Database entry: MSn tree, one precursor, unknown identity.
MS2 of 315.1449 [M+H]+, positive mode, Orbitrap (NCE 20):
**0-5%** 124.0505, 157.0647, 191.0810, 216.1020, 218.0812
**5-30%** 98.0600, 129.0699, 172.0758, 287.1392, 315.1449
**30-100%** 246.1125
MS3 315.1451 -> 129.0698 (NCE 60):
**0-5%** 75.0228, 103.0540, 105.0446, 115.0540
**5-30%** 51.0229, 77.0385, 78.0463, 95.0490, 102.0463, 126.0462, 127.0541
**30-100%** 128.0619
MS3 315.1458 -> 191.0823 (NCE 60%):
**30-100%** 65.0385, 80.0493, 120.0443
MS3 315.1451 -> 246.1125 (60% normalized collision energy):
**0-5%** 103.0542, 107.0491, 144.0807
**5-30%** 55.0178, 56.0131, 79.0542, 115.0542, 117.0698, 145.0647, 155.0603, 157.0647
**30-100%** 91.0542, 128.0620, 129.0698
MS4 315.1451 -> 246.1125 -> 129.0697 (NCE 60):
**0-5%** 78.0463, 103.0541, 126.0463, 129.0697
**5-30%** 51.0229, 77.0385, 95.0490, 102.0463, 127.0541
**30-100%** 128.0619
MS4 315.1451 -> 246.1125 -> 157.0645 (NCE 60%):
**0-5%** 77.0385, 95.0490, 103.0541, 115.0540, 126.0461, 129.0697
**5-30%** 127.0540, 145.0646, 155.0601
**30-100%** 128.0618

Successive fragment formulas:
C16H19N4O3+ -(C6H10N4O3)-> C10H9+
C16H19N4O3+ -(C2H3N3)-> C14H16NO3+ -(C4H7NO3)-> C10H9+
C16H19N4O3+ -(C2H3N3)-> C14H16NO3+ -(C3H7NO2)-> C11H9O+
{"formula": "C16H18N4O3", "name": "rac-(3R,4S)-4-phenyl-1-[3-(1H-1,2,3-triazol-1-yl)propanoyl]pyrrolidine-3-carboxylic acid", "smiles": "c1ccccc1C1CN(C(=O)CCn2ccnn2)CC1C(=O)O"}
